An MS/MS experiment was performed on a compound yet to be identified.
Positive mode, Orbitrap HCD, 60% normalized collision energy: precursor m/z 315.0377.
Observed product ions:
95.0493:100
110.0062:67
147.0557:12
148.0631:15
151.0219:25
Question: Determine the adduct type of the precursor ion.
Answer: [M+H]+
Question: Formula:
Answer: C14H10N4OS2
Question: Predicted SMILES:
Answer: COc1cccc(-c2nn3c(-c4cccs4)nnc3s2)c1
